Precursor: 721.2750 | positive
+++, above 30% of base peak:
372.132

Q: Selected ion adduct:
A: [2M+Na]+
Q: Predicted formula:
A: C20H19N3O3
Q: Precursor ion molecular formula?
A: C40H38N6NaO6+
Q: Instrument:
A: Bruker timsTOF Pro 2
Q: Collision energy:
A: 20 eV
Q: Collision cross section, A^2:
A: 248.1
